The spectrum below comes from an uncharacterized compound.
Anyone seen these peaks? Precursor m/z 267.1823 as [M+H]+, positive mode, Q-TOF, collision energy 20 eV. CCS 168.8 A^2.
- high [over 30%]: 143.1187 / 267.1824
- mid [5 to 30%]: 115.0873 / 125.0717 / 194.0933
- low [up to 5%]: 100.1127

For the [M+H]+ case the neutral comes to 267.1823 - 1.0073 = 266.1750 Da.
The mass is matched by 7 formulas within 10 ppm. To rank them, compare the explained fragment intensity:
C13H22N4O2 +2.8 ppm, 100%
C10H23FN4O3 -1.5 ppm, 82%
C11H27N2O3P -3.4 ppm, 82%
C10H26N4O2S -9.9 ppm, 82%
Record: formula C13H22N4O2; mass accuracy +2.8 ppm; RDBE 5; chosen by fragment support.
Identify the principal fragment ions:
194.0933 C9H12N3O2+, loss of diethylamine (C4H11N)
143.1187 C7H15N2O+, loss of C6H8N2O
125.0717 C6H9N2O+, loss of C7H14N2O
115.0873 C5H11N2O+, loss of C8H12N2O
For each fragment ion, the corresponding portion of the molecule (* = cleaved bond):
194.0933 *CCNC(=O)c1nnc(C2(C)CC2)o1
143.1187 *C(=O)NCCN(CC)CC
125.0717 *c1nnc(C2(C)CC2)o1
Annotation: CCN(CC)CCNC(=O)c1nnc(C2(C)CC2)o1, C13H22N4O2
